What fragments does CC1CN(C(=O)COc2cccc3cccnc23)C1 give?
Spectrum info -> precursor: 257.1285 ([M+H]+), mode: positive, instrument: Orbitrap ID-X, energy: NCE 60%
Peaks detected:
117.0571 [2] = C8H7N+; 128.0493 [16] = C9H6N+; 130.0650 [2] = C9H8N+; 145.0522 [3] = C9H7NO+; 146.0600 [7] = C9H8NO+; 158.0600 [100] = C10H8NO+
